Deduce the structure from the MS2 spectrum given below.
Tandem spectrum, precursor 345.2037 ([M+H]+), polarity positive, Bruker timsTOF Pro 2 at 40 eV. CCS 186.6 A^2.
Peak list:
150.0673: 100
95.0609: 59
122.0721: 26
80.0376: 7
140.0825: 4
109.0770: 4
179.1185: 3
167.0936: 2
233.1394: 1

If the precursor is [M+H]+, then M = 345.2037 - 1.0073 = 344.1964 Da.
Accurate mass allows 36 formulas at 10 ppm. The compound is C17H24N6O2 (+1.0 ppm, 9 rings plus double bonds).
Reading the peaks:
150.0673 C7H8N3O+, loss of C10H17N3O
140.0825 C6H10N3O+, loss of C11H15N3O
122.0721 C6H8N3+, loss of C11H17N3O2
95.0609 C5H7N2+, loss of C12H18N4O2
80.0376 C4H4N2+, loss of C13H21N4O2
Which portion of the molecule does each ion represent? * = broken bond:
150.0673 *C(=O)c1cnc(N(C)C)cn1
122.0721 *c1cnc(N(C)C)cn1
80.0376 *c1cnc(*)cn1
Record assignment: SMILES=CC(C)c1nc(C2(NC(=O)c3cnc(N(C)C)cn3)CCCC2)no1; formula=C17H24N6O2
